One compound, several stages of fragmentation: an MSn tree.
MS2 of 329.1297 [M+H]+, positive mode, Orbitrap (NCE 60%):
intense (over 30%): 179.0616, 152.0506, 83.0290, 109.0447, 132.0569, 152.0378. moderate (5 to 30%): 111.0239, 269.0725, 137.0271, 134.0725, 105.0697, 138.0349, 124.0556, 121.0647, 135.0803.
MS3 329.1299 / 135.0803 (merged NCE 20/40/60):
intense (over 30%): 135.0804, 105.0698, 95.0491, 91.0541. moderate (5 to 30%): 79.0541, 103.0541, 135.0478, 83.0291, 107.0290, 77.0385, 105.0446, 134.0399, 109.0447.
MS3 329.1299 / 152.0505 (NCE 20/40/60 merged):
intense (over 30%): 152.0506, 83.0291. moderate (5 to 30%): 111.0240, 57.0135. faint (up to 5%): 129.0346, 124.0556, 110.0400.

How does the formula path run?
C18H18FN2O3+, minus C9H7FN2O2 gives C9H11O+
{"formula": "C18H17FN2O3", "smiles": "N1(c2nc3ccc(F)cc3o2)CCOC(c2ccc(OC)cc2)C1"}
